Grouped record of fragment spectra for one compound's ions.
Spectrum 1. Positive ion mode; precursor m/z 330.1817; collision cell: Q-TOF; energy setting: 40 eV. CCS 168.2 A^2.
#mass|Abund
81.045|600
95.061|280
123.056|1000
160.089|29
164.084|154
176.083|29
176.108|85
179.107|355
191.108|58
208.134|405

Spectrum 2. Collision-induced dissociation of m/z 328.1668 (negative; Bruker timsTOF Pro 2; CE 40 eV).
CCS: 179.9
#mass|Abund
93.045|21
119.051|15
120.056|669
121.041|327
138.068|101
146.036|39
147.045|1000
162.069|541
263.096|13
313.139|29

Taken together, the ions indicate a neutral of 329.1744 from 330.1817 as [M+H]+, 329.1741 from 328.1668 as [M-H]-.
Molecular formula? C18H23N3O3. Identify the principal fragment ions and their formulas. from the [M-H]- precursor, 162.069 C8H8N3O-; 147.045 C9H7O2-; 138.068 C6H8N3O-; 121.041 C6H5N2O-; 120.056 C6H6N3-. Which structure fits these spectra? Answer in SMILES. COc1cc2c(cc1OC)CCN(C(=O)CCc1c[nH]cn1)CC2.
